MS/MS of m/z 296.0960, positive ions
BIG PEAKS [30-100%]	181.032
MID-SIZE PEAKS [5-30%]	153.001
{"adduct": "[M+H]+", "formula": "C14H17NO4S", "fragments": "181.032 C9H9O2S+; 153.001 C7H5O2S+", "rdbe": "7", "smiles": "CCS(=O)c1ccccc1C(=O)NC1CC(C(=O)O)C1", "instrument": "Bruker timsTOF Pro 2", "collision_energy": "20 eV", "ccs": "163.9"}
